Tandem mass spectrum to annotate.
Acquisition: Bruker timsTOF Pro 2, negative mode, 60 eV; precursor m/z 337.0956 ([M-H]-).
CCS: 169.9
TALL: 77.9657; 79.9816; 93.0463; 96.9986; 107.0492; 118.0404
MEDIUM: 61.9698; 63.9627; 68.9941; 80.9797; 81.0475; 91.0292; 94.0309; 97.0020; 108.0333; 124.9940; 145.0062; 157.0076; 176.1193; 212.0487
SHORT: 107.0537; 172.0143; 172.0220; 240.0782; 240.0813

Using [M-H]-, the arithmetic 337.0956 + 1.0073 gives 338.1029 Da for M.
formula_candidates=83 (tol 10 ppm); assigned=C12H17F3N4O2S; error=+1.3 ppm; rdbe=5
Taking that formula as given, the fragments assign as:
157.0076 C5H5N2O2S-, loss of C7H11F3N2
93.0463 C5H5N2-, loss of C7H11F3N2O2S
79.9816 H2NO2S-, loss of C12H14F3N3
77.9657 NO2S-, loss of C12H16F3N3
61.9698 NOS-, loss of C12H16F3N3O
Fragment-to-structure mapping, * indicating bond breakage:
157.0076 *c1ncccc1S(N)(=O)=O
93.0463 *Nc1ncccc1*
79.9816 *S(N)(=O)=O
77.9657 *S(N)(=O)=O
All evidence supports C12H17F3N4O2S with the connectivity NS(=O)(=O)c1cccnc1NCC1CCN(CC(F)(F)F)C1.
